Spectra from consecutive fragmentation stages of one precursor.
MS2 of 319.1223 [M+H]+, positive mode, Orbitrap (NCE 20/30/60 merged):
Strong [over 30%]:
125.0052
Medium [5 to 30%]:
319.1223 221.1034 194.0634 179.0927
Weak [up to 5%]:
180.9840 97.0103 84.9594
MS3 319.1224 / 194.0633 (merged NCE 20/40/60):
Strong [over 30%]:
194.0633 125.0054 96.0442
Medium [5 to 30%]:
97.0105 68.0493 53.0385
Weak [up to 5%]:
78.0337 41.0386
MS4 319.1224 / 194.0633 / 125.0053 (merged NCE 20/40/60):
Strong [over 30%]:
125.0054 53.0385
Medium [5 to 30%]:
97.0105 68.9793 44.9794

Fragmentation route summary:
C15H19N4O2S+, minus C5H7N3O gives C10H12NOS+, minus C4H7N gives C6H5OS+
{"formula": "C15H18N4O2S", "smiles": "CC(=O)Nc1cnn(C2CCN(C(=O)c3cc(C)cs3)C2)c1"}
